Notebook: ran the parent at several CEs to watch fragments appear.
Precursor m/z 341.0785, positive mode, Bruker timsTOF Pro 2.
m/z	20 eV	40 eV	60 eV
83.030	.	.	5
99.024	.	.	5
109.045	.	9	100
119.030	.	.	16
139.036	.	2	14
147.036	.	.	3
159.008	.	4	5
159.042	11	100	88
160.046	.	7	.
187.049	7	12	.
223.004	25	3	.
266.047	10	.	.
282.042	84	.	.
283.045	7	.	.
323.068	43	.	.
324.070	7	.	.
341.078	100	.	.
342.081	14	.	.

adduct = [M+H]+
fragments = 323.068 C12H14F3N2O3S+; 282.042 C10H11F3NO3S+; 223.004 C8H6F3O2S+; 159.042 C8H6F3+; 139.036 C8H5F2+
formula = C12H15F3N2O4S
name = 3-hydroxy-N-methyl-2-[2-methyl-4-(trifluoromethyl)benzenesulfonamido]propanamide
smiles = CNC(=O)C(CO)NS(=O)(=O)c1ccc(C(F)(F)F)cc1C
